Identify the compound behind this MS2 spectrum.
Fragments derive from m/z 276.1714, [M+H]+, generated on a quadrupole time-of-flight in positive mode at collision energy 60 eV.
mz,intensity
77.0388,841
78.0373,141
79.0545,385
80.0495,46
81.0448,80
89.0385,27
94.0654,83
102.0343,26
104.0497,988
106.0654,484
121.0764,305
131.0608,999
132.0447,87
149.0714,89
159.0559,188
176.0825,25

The [M+H]+ assignment implies a neutral mass of 276.1714 - 1.0073 = 275.1641 Da.
Tolerance 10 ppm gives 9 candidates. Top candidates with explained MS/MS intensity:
C8H21N9S +0.2 ppm, 49%
C15H21N3O2 +2.7 ppm, 97%
C10H22ClN7 +5.8 ppm, 17%
C8H18FN9O +8.3 ppm, 51%
Since C15H21N3O2 explains more fragment intensity than any rival, it was chosen (+2.7 ppm, RDBE 7).
How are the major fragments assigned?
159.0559 C9H7N2O+, loss of C6H15NO
131.0608 C8H7N2+, loss of C7H15NO2
106.0654 C7H8N+, loss of C8H14N2O2
94.0654 C6H8N+, loss of C9H14N2O2
80.0495 C5H6N+, loss of C10H16N2O2
79.0545 C6H7+, loss of C9H15N3O2
Observed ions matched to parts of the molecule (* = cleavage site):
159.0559 *C(=O)c1ccc2cncn2c1C
131.0608 *c1ccc2cncn2c1C
It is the C15H21N3O2 compound drawn as c1ncc2ccc(C(=O)NC(C)(CC)CCO)c(C)n12.
Stereochemistry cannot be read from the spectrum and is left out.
